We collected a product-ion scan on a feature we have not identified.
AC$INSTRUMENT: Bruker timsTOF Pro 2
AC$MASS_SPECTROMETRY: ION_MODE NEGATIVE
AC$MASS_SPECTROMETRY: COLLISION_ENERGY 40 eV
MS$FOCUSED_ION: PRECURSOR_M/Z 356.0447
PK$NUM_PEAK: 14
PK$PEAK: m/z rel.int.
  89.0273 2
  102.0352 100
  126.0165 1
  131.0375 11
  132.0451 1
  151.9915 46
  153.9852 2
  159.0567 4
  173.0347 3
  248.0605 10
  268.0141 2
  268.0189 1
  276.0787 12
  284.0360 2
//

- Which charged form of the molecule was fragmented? [M-H]-
- Deduce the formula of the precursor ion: C17H11ClN3O4-
- What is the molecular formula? C17H12ClN3O4
- Which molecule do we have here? 4-chloro-3-(3-methyl-4-oxo-3,4-dihydrophthalazine-1-amido)benzoic acid
- Resolved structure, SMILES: Cn1nc(C(=O)Nc2cc(C(=O)O)ccc2Cl)c2ccccc2c1=O
